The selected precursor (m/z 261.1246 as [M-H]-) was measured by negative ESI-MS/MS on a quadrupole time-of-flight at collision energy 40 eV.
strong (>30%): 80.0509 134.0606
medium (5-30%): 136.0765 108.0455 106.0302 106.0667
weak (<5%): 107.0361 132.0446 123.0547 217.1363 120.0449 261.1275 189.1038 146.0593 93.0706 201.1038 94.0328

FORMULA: C14H18N2O3
GROUPS: carboxylic acid; amide; piperidine
SMILES: Cn1cccc1C(=O)N1CCC2(CC1)CC2C(=O)O
